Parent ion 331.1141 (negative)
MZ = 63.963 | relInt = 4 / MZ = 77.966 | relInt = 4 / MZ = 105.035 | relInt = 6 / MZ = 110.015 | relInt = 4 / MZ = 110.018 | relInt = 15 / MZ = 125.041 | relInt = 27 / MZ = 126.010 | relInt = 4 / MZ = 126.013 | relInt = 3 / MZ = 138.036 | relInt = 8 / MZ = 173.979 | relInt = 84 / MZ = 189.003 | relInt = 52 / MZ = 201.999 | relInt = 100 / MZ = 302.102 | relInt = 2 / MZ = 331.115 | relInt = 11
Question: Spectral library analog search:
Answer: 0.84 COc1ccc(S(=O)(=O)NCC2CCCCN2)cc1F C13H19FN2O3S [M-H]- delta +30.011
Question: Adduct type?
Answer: [M-H]-
Question: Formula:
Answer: C14H21FN2O4S
Question: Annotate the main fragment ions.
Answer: 201.999 C7H5FNO3S-; 189.003 C7H6FO3S-; 173.979 C6H3FO3S-; 125.041 C7H6FO-; 110.018 C6H3FO-; 105.035 C7H5O-; 77.966 NO2S-; 63.963 O2S-
Question: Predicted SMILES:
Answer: COc1ccc(S(=O)(=O)NCC(C)N2CCOCC2)cc1F
Question: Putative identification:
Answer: 3-fluoro-4-methoxy-N-[2-(morpholin-4-yl)propyl]benzene-1-sulfonamide
Question: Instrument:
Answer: Bruker timsTOF Pro 2
Question: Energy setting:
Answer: 40 eV
Question: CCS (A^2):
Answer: 178.6
